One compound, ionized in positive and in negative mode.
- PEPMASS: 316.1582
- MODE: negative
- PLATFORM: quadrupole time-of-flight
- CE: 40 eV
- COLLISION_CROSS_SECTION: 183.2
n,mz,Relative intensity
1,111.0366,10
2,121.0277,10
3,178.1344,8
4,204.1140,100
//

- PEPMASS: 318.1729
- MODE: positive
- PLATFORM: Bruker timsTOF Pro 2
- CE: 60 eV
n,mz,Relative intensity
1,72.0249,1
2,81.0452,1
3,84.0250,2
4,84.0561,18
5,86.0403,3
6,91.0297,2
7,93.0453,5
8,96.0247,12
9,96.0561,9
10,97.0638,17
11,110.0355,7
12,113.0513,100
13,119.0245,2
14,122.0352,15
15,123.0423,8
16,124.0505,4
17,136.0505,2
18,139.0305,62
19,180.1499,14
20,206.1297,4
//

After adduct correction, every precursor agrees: 317.1655 from 316.1582 as [M-H]-, 317.1656 from 318.1729 as [M+H]+.
- Proposed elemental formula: C16H20FN5O
- Determine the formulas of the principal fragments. from the [M+H]+ precursor, 180.1499 C10H18N3+, 139.0305 C6H4FN2O+, 122.0352 C5H4N3O+, 113.0513 C5H6FN2+, 84.0561 C3H6N3+
- Tentative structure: O=C(Nc1cc(CC2CCCCC2)n[nH]1)Nc1ccncc1F
- Proposed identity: 3-[3-(cyclohexylmethyl)-1H-pyrazol-5-yl]-1-(3-fluoropyridin-4-yl)urea
